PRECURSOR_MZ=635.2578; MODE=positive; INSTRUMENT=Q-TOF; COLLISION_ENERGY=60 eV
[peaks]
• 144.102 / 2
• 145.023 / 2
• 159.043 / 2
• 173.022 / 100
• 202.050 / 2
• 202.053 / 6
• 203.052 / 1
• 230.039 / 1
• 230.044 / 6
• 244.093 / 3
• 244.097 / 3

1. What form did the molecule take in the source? [2M+H]+
2. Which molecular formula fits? C15H18F3NO3
3. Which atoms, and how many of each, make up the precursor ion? C30H37F6N2O6+
4. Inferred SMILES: CCOC(=O)CN(C(=O)c1ccc(C(F)(F)F)cc1)C(C)C
